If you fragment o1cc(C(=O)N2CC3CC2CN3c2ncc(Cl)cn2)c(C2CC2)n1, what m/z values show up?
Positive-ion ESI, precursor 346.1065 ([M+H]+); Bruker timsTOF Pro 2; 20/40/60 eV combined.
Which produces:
68.014 24
80.050 8
82.066 8
108.045 46
136.040 73
194.048 46
211.075 24
346.107 100
CCS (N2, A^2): 182.2
